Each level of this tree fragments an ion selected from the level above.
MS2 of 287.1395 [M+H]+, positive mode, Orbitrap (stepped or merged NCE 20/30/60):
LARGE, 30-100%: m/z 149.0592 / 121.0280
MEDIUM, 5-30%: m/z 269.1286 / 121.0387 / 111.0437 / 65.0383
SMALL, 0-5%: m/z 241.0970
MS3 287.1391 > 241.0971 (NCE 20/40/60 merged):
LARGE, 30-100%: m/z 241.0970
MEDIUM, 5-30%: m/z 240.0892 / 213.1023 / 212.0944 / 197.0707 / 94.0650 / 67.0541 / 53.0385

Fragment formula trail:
C16H19N2O3+ -(C2H6O)-> C14H13N2O2+
Anyone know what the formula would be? C16H18N2O3
Structure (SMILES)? CCOc1ccc(C(=O)Nc2c(C)ccn(C)c2=O)cc1
